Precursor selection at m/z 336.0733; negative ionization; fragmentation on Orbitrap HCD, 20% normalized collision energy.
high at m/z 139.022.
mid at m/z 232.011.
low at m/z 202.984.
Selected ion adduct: [M-H]-
Assigned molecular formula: C16H19NO3S2
Notes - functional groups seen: ketone; sulfonamide; benzene ring; thiophene
Assigned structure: O=C(C)c1ccc(CCNS(=O)(=O)CCc2ccccc2)s1
